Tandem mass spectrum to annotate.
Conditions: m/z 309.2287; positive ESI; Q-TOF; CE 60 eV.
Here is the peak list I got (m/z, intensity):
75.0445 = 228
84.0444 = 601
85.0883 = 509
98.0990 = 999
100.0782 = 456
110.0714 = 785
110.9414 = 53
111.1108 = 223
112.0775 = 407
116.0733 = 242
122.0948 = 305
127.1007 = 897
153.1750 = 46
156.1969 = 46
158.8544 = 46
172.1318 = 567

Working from [M+H]+: M = 309.2287 - 1.0073 = 308.2214 Da.
Mass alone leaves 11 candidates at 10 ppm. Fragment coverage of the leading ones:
C16H28N4O2 +0.6 ppm, 65%
C9H25FN10O +5.6 ppm, 65%
C14H27F3N4 +8.6 ppm, 57%
C12H24N10 +9.4 ppm, 52%
Candidate C16H28N4O2 preferred (+0.6 ppm, RDBE 5); candidates such as C9H25FN10O achieve the same coverage only with more heteroatom kinds.
Key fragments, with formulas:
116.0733 C5H10NO2+, loss of C11H19N3
112.0775 C6H10NO+, loss of C10H19N3O
100.0782 C5H10NO+, loss of C11H19N3O; methylene-morpholinium
98.0990 C6H12N+, loss of C10H17N3O2
84.0444 C4H6NO+, loss of C12H23N3O
75.0445 C3H7O2+, loss of C13H22N4
Structural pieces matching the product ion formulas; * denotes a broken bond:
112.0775 *C1CN(*)CC(C)(C)O1
75.0445 *OC(*)COC
The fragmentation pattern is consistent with c1(C2CCC2)nnc(CN2CC(COC)OC(C)(C)C2)n1C, formula C16H28N4O2.
Some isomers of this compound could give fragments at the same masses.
